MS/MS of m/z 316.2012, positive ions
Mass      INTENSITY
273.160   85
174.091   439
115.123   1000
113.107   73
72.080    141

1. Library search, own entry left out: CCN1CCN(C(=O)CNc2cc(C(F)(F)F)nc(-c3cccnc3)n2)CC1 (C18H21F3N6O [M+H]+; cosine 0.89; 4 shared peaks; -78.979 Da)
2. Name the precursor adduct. [M+H]+
3. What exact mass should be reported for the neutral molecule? 315.1947
4. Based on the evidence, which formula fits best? C18H25N3O2
5. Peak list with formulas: 273.160 C16H21N2O2+, 174.091 C11H12NO+, 115.123 C6H15N2+, 113.107 C6H13N2+, 72.080 C4H10N+
6. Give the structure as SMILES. CCN1CCN(C(=O)Cc2cccc(N3CCCC3=O)c2)CC1
7. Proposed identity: 1-{3-[2-(4-ethylpiperazin-1-yl)-2-oxoethyl]phenyl}pyrrolidin-2-one
8. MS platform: Orbitrap ID-X
9. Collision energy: 45% (normalized)
